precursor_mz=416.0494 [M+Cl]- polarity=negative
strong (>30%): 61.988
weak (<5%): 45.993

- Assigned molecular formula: C16H14ClF2N5O2
- Instrument: Orbitrap ID-X
- CE: 60% (normalized)
